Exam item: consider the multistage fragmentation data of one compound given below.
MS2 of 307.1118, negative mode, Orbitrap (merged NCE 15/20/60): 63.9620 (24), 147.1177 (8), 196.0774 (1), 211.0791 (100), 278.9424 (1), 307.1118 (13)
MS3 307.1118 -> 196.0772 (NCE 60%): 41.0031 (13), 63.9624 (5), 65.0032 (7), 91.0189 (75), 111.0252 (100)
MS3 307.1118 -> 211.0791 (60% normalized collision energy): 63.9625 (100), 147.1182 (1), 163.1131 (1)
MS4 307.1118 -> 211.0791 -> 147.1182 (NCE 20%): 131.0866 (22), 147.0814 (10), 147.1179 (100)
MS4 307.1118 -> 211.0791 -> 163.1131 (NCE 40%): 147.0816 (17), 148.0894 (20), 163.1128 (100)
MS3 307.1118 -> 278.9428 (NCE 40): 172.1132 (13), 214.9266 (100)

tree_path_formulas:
C15H19N2O3S- -(C4H4N2O)-> C11H15O2S- -(O2S)-> C11H15-
C15H19N2O3S- -(C4H4N2O)-> C11H15O2S- -(OS)-> C11H15O-
ADDUCT: [M-H]-
FORMULA: C15H20N2O3S
NAME: 5-tert-butyl-2-methyl-N-(5-methyl-1,2-oxazol-4-yl)benzene-1-sulfonamide
SMILES: Cc1ccc(C(C)(C)C)cc1S(=O)(=O)Nc1cnoc1C
